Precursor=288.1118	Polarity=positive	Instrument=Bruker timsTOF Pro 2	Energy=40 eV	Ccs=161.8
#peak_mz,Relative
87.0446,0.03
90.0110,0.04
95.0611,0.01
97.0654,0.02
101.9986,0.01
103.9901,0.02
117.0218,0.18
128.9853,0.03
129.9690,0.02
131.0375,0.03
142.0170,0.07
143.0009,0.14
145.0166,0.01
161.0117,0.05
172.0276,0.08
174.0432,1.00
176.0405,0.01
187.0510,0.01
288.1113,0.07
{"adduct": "[M+H]+", "neutral_mass": "287.1037", "candidate_formulas": "C12H18ClN3O3 (+3.0 ppm), C8H11F2N9O (-3.3 ppm), C18H13N3O (-4.7 ppm), C8H16F3N5OS (+6.1 ppm); 29 CHNOPSFCl formulas within 10 ppm", "formula": "C12H18ClN3O3", "smiles": "COc1ncc(Cl)c(N(C)CC2(O)CCOCC2)n1"}
